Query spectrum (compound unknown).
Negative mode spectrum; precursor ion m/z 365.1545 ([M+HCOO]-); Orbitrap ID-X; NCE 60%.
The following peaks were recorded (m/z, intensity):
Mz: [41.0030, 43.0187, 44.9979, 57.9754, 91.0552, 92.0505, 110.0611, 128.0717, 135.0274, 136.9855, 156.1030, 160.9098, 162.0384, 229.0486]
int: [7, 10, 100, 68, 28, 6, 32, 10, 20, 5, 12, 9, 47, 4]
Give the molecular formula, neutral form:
C17H24N2O2S
Candidate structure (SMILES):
CCOC(=O)C1CCN(C(=S)NCCc2ccccc2)CC1
Identified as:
ethyl 1-[(2-phenylethyl)carbamothioyl]piperidine-4-carboxylate
